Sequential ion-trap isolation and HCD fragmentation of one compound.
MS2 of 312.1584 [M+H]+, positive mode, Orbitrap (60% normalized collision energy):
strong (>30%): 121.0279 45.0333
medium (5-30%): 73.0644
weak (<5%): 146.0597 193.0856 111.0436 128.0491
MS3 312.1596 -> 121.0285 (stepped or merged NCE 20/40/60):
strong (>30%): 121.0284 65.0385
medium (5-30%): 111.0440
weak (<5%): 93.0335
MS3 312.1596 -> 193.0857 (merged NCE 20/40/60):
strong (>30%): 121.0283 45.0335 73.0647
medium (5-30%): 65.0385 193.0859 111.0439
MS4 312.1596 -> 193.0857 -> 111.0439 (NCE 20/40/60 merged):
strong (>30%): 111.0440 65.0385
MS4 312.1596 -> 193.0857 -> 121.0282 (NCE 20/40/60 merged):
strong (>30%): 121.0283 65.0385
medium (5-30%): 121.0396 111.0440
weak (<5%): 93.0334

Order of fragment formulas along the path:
C19H22NO3+ -(C12H17NO)-> C7H5O2+
C19H22NO3+ -(C8H9N)-> C11H13O3+ -(C4H8O)-> C7H5O2+
FORMULA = C19H21NO3
SMILES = CCOCCOc1ccc(C(=O)N2CCc3ccccc32)cc1
